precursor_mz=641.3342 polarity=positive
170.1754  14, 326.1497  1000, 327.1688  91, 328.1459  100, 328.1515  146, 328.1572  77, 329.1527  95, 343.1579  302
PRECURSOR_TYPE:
[2M+H]+
What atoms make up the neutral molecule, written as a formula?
C16H21FN4O2
Anyone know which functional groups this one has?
amide, lactam, pyridine, aryl fluoride
In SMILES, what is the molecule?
CN1C(=O)CCC1C(=O)N1CCCN(c2ncccc2F)CC1
Name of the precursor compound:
5-[4-(3-fluoropyridin-2-yl)-1,4-diazepane-1-carbonyl]-1-methylpyrrolidin-2-one
Which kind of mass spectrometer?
Bruker timsTOF Pro 2
CE:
20 eV
